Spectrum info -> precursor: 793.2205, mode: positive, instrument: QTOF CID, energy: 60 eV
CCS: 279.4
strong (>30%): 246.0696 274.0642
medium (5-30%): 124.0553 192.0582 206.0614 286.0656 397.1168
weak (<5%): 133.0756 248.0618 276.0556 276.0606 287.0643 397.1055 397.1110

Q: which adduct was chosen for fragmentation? [2M+H]+. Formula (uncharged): C20H17FN4O2S. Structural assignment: O=C(Nc1nnc(Cc2ccccc2)s1)C1CC(=O)N(c2ccccc2F)C1. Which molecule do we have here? N-(5-benzyl-1,3,4-thiadiazol-2-yl)-1-(2-fluorophenyl)-5-oxopyrrolidine-3-carboxamide.
